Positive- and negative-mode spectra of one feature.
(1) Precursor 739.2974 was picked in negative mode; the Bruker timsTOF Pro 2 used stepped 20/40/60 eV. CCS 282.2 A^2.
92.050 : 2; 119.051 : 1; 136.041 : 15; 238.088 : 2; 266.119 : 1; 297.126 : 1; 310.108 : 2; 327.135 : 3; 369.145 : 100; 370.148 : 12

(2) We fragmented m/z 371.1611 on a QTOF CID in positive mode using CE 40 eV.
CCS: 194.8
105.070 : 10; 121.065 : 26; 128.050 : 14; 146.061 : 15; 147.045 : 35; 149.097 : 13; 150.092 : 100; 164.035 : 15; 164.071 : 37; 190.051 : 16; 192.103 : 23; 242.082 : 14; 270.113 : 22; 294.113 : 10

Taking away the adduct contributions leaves 370.1523 from 739.2974 as [2M-H]-, 370.1538 from 371.1611 as [M+H]+.
FORMULA: C20H22N2O5
FRAGMENTS: from the [M+H]+ precursor, 192.103 C11H14NO2+, 164.071 C9H10NO2+, 150.092 C9H12NO+, 147.045 C9H7O2+, 121.065 C8H9O+
SMILES: c1cccc(C(CC(=O)Nc2ccc(C(=O)O)cc2)NC(C)=O)c1OCC
